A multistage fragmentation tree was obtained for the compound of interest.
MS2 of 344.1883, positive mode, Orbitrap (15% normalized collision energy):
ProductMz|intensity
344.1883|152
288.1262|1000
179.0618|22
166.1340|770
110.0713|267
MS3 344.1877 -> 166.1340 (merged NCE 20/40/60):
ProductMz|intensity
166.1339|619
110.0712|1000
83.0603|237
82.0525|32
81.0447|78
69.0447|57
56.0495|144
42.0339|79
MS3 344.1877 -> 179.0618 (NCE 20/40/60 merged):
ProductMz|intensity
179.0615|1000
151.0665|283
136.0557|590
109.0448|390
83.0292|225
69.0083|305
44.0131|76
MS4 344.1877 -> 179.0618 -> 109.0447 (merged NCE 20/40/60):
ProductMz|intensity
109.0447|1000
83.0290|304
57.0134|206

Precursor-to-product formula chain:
C18H23FN5O+ -(C9H7FN2O)-> C9H16N3+
C18H23FN5O+ -(C9H15N3)-> C9H8FN2O+ -(C2H2N2O)-> C7H6F+
1. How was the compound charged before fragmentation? [M+H]+
2. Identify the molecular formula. C18H22FN5O
3. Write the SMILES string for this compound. Cc1cc(-c2noc(C(C)Nc3cnn(C(C)(C)C)c3)n2)ccc1F
